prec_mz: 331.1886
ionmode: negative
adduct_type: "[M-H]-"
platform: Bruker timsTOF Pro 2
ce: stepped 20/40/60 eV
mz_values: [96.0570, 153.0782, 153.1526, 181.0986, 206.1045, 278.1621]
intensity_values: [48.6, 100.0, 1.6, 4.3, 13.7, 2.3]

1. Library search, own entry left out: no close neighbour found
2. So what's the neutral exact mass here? 332.1961
3. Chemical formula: C16H24N6O2
4. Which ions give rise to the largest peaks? 206.1045 C9H12N5O-; 181.0986 C9H13N2O2-; 153.0782 C6H9N4O-; 96.0570 C4H6N3-
5. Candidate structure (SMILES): Cc1cc(NC(=O)CNC(=O)NC2CCCCC2)n(CCC#N)n1
